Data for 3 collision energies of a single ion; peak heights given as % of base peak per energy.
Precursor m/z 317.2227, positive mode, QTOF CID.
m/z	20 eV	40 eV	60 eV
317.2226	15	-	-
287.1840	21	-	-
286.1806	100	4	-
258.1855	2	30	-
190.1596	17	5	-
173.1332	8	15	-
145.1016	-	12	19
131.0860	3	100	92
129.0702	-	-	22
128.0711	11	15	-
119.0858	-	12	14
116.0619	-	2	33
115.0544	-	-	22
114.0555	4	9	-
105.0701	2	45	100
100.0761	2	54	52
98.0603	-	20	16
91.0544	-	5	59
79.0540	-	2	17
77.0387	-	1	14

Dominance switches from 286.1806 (C18H24NO2+) to 105.0701 (C8H9+) across the collision energy range.
ADDUCT: [M+H]+
FRAGMENTS: 286.1806 C18H24NO2+; 258.1855 C17H24NO+; 190.1596 C13H20N+; 173.1332 C13H17+; 145.1016 C11H13+; 131.0860 C10H11+; 129.0702 C10H9+; 128.0711 C6H10NO2+
FORMULA: C19H28N2O2
SMILES: CCC1C(c2ccc(C)cc2)CCN1C(=O)CCCC(=O)NC
